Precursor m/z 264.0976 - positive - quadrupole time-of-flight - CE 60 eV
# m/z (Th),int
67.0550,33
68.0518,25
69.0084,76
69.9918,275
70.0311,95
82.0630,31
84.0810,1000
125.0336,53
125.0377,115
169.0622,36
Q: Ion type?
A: [M+H-CH3OH]+
Q: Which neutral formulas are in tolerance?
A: C11H19F2N3O2S (-0.2 ppm), C13H17N3O5 (-1.0 ppm), C12H23FNO2PS (-2.0 ppm), C12H22ClNO5 (-7.2 ppm), C11H16F3N3O3 (+7.3 ppm); 29 CHNOPSFCl formulas within 10 ppm
Q: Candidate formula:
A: C13H17N3O5
Q: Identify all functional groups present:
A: ester, amide, methoxy, piperidine
Q: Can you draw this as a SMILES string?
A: COC(=O)C1CCCCN1C(=O)C(=O)Nc1cc(C)on1
Q: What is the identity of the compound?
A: methyl 1-{[(5-methyl-1,2-oxazol-3-yl)carbamoyl]carbonyl}piperidine-2-carboxylate
